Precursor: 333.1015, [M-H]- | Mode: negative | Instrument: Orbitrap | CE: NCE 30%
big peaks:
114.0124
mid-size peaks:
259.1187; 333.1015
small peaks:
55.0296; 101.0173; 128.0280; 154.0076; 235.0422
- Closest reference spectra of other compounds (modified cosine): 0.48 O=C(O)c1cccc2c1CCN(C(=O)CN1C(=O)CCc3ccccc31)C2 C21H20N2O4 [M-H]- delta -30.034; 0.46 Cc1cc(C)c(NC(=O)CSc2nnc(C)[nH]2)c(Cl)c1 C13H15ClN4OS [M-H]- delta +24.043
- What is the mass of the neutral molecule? 334.1100
- Formulas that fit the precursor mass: C8H21ClFN6O3P (+0.7 ppm), C15H18N4O3S (-3.5 ppm), C11H20F2O9 (+3.7 ppm); 37 CHNOPSFCl formulas within 5 ppm
- Determine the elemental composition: C15H18N4O3S
- Fragment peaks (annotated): 235.0422 C12H11O3S-; 128.0280 C4H6N3S-; 114.0124 C3H4N3S-
- Calc. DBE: 9
- Identify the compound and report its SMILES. O(C(=O)c1cccc(NC(=O)CSc2nncn2C)c1)C(C)C
